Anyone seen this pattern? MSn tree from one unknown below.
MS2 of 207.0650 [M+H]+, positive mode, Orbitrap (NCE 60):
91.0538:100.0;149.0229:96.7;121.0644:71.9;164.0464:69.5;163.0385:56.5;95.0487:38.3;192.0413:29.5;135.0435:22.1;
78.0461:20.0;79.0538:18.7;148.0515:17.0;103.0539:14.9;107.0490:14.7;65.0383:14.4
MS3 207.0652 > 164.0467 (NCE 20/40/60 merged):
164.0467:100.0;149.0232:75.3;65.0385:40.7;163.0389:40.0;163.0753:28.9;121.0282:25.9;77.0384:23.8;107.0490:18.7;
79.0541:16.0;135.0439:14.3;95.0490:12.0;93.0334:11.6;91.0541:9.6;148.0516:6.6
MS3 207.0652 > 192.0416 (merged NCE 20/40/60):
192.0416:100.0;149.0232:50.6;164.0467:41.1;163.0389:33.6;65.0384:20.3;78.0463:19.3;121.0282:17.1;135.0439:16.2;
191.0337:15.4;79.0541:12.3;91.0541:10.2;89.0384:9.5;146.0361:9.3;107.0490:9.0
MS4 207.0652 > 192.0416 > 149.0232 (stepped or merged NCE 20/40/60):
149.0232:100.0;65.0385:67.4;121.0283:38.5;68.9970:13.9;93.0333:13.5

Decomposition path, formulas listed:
C11H11O4+ -(C2H3O)-> C9H8O3+
C11H11O4+ -(CH3)-> C10H8O4+ -(C2H3O)-> C8H5O3+
Formula	C11H10O4
Np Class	Shikimates and Phenylpropanoids; Coumarins
Name	citropten
Smiles	COc1cc(OC)c2ccc(=O)oc2c1
Reported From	Citrus medica, Toddalia asiatica and others
